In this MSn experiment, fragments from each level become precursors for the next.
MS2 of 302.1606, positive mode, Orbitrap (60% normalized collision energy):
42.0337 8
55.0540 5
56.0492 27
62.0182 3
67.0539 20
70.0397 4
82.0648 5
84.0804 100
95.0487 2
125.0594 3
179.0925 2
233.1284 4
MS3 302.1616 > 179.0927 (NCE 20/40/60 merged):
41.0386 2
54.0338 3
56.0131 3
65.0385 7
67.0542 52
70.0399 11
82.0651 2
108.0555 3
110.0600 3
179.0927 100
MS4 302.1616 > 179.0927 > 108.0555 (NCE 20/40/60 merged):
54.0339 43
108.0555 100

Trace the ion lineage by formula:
C15H20N5O2+ -(C7H9NO)-> C8H11N4O+ -(C3H5NO)-> C5H6N3+
adduct	[M+H]+
formula	C15H19N5O2
smiles	COc1cccc(NC(=O)N2CCCC2Cn2cncn2)c1
